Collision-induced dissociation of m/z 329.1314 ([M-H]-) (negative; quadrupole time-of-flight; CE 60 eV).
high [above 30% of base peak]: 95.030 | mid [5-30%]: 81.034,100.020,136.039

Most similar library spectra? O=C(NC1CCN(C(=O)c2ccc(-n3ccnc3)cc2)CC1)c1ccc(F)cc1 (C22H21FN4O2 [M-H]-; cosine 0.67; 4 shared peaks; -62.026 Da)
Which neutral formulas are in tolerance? C15H20F2N2O4 (-1.3 ppm), C18H19FN2O3 (+2.1 ppm), C13H20ClFN6O (+4.7 ppm), C11H22N8S2 (-6.7 ppm), C13H28ClO5P (+7.2 ppm); 58 CHNOPSFCl formulas within 10 ppm
Molecular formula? C18H19FN2O3
Structural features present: amide; benzene ring; piperidine; furan; aryl fluoride
Structure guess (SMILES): Cc1occc1C(=O)N1CCC(NC(=O)c2ccc(F)cc2)CC1
